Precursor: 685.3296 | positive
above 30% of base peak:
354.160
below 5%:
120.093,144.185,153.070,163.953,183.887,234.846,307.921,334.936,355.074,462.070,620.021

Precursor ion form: [2M+Na]+. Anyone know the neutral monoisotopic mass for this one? 331.1696. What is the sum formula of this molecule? C18H22FN3O2. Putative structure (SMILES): C1(COC)(CC(=O)NC(C)c2ccc(-n3cccn3)c(F)c2)CC1. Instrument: Bruker timsTOF Pro 2. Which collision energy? 20 eV. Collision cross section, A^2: 234.2.
